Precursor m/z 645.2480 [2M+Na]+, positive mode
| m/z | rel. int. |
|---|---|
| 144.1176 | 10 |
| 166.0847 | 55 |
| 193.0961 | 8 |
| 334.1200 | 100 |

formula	C14H21N3O3S
smiles	CCCc1csc(NC(=O)N2CCCC(C(=O)OC)C2)n1
instrument	Bruker timsTOF Pro 2
collision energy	60 eV
ccs	246.3
